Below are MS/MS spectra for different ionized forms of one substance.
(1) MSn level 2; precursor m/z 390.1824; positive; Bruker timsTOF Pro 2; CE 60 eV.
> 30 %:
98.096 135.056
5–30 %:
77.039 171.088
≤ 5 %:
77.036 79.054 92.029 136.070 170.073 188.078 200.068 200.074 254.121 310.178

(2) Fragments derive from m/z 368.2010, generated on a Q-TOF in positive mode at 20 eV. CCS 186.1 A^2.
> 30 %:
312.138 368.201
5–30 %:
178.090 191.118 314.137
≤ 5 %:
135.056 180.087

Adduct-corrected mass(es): 367.1932 from 390.1824 as [M+Na]+; 367.1937 from 368.2010 as [M+H]+.
{"formula": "C18H29N3O3S", "fragments": "from the [M+Na]+ precursor, 171.088 C9H12N2Na+; 135.056 C7H7N2O+; 98.096 C6H12N+; 77.039 C6H5+", "smiles": "CN(C(=O)c1cc(C2CC2)n(C(C)(C)C)n1)C1CCCC1S(C)(=O)=O"}
